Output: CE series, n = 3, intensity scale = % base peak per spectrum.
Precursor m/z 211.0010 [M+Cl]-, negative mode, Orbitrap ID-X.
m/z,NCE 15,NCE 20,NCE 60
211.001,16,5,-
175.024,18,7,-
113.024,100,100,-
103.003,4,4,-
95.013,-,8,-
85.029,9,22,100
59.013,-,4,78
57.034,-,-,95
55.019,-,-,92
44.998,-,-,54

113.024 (C5H5O3-) rules the low-energy spectrum, and 85.029 (C4H5O2-) rules the high-energy one.
1. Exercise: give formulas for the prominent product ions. 175.024 C6H7O6-; 113.024 C5H5O3-; 85.029 C4H5O2-; 59.013 C2H3O2-; 57.034 C3H5O-; 55.019 C3H3O-; 44.998 CHO2-
2. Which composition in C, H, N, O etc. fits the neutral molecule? C6H8O6
3. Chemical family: Organoheterocyclic compounds > Lactones > Gamma butyrolactones
4. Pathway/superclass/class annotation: Carbohydrates / Saccharides / Monosaccharides
5. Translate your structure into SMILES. C1(O)C(O)C(=O)OC1C(O)C=O
6. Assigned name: D-Glucurono-3,6-lactone
